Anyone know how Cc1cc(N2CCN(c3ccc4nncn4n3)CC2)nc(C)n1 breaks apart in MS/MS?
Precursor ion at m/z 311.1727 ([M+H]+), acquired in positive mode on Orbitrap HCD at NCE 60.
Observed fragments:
| Peak m/z | Int. | ion |
| :--- | :--- | :--- |
| 107.060 | 33 | C6H7N2+ |
| 109.076 | 26 | C6H9N2+ |
| 121.051 | 19 | C5H5N4+ |
| 123.092 | 35 |  |
| 150.102 | 97 | C8H12N3+ |
| 162.077 | 31 | C7H8N5+ |
| 176.118 | 100 | C10H14N3+ |
| 188.093 | 19 | C9H10N5+ |
